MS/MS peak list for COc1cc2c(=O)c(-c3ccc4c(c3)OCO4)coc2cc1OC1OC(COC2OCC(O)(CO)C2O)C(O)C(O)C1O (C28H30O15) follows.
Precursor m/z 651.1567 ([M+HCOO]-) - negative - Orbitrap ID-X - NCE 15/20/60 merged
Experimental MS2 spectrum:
mz Relative Ion
268.0361 19 C15H8O5-
293.0862 7 C11H17O9-
296.0307 71 C16H8O6-
311.0543 100 C17H11O6-
